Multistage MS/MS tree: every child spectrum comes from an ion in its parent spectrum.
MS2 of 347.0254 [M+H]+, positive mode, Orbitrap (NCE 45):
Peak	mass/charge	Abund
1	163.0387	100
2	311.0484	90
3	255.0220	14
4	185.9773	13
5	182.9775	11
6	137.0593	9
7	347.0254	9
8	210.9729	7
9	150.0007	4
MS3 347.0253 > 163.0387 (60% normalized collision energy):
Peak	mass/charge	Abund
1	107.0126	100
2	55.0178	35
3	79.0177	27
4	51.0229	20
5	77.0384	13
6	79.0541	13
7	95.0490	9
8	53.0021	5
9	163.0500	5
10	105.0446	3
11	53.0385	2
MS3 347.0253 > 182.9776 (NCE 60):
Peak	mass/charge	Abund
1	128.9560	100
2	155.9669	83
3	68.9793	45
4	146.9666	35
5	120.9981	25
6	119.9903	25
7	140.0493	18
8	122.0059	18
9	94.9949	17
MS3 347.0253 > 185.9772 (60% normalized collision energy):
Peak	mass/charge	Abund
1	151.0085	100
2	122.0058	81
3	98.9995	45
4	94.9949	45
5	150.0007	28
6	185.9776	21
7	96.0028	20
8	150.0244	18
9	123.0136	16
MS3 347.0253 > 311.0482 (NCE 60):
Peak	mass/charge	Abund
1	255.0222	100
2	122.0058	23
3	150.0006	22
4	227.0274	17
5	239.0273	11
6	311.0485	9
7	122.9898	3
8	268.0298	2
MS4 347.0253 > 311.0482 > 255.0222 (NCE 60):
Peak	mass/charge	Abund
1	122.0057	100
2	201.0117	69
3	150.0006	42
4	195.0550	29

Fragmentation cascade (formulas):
C16H12ClN2O3S+ -(C7H5ClN2S)-> C9H7O3+
C16H12ClN2O3S+ -(C9H8O3)-> C7H4ClN2S+
C16H12ClN2O3S+ -(ClH)-> C16H11N2O3S+ -(C3H4O)-> C13H7N2O2S+
- Best-fit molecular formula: C16H11ClN2O3S
- Suggested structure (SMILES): c1cc(Cl)c2ncsc2c1NC(=O)c1ccc2c(c1)OCCO2
